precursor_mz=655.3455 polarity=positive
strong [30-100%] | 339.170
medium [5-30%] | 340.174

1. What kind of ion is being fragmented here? [2M+Na]+
2. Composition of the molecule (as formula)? C18H24N2O3
3. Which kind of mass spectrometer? Bruker timsTOF Pro 2
4. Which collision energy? 60 eV
5. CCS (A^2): 252.5
